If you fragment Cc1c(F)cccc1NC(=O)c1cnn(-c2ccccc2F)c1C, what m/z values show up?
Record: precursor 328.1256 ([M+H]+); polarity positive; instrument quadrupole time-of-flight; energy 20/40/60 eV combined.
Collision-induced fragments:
abundant (above 30% of base peak) at m/z 203.0622 [C11H8FN2O+] / 328.1265 [C18H16F2N3O+].
less abundant (5-30%) at m/z 136.0561 [C8H7FN+] / 177.0827 [C10H10FN2+] / 95.0293 [C6H4F+].
low abundance (below 5%) at m/z 134.0404 [C8H5FN+] / 148.0562 / 128.0498 / 155.0607 [C10H7N2+] / 175.0670 [C10H8FN2+] / 109.0450 [C7H6F+] / 151.0671 / 160.0446 / 135.0465 [C8H6FN+] / 178.0783 / 174.0591 [C10H7FN2+].
